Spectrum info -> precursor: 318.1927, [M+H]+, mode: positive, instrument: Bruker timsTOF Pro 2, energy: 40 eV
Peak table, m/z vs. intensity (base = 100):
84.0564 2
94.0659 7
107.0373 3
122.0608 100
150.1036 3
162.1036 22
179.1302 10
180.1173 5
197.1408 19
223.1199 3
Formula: C16H23N5O2
Smiles: CCc1[nH]ccc1C(=O)NCC1CC(c2nncn2C)CC1O
